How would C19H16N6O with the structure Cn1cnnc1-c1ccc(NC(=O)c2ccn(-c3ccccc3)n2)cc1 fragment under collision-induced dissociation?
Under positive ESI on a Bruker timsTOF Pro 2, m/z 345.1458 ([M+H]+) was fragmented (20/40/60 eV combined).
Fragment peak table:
30-100%: m/z 345.1468 [C19H17N6O+] 201.0775 [C10H9N4O+] 171.0556 [C10H7N2O+]
5-30%: m/z 160.0511 116.0499 145.0765 [C9H9N2+]
0-5%: m/z 174.0668 90.0343 [C6H4N+] 176.0823 142.0530 [C9H6N2+] 145.0399 133.0401 118.0291 [C7H4NO+]
CCS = 195.0
